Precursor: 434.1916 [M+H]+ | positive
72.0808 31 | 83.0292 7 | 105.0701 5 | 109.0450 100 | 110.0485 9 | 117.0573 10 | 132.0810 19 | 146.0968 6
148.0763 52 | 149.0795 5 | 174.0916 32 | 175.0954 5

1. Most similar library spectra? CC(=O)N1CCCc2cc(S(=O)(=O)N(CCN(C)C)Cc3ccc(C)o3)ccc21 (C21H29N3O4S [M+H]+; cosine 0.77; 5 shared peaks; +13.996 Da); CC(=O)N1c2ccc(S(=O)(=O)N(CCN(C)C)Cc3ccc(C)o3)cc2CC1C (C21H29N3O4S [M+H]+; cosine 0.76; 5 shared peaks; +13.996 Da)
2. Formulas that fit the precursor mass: C30H24FNO (+0.3 ppm), C17H23F4N7O2 (-1.4 ppm), C22H28FN3O3S (+1.8 ppm), C16H29Cl2N9O (-6.7 ppm); 145 CHNOPSFCl formulas within 10 ppm
3. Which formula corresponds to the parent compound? C22H28FN3O3S
4. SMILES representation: CC(=O)N1c2ccc(S(=O)(=O)N(CCN(C)C)Cc3ccccc3F)cc2CC1C
5. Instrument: Bruker timsTOF Pro 2
6. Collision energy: 60 eV
7. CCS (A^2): 204.4
